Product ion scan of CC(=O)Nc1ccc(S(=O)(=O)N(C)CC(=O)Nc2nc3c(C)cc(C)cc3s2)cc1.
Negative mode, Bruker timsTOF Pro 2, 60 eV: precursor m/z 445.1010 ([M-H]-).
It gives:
m/z;int [%];Annotation
92.0506;18;C6H6N-
118.0301;2;C7H4NO-
133.0532;13;
134.0612;100;C8H8NO-
149.0481;2;
150.0370;3;C8H8NS-
150.0564;7;
162.0374;9;C9H8NS-
163.0873;6;
177.0495;31;C9H9N2S-
198.0232;10;C8H8NO3S-
227.0494;7;C9H11N2O3S-
Ion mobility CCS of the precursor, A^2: 192.8
